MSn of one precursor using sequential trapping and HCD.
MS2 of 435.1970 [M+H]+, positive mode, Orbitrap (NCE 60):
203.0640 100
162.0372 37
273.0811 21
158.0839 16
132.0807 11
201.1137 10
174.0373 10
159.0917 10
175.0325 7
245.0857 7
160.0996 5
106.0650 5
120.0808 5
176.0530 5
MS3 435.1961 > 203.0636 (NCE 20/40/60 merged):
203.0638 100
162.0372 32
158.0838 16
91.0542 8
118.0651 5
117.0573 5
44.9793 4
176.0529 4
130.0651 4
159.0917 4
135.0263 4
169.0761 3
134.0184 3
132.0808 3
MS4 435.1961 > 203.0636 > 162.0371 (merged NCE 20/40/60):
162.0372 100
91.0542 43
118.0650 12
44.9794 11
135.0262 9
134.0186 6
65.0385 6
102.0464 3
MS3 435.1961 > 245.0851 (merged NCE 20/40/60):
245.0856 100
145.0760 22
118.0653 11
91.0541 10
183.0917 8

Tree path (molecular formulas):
C23H27N6OS+ -(C12H16N4O)-> C11H11N2S+ -(C2H3N)-> C9H8NS+
C23H27N6OS+ -(C11H14N2O)-> C12H13N4S+
1. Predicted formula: C23H26N6OS
2. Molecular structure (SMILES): c1ccccc1N1CCN(C(=O)CSc2nnc3n2CCN3c2ccc(C)cc2)CC1
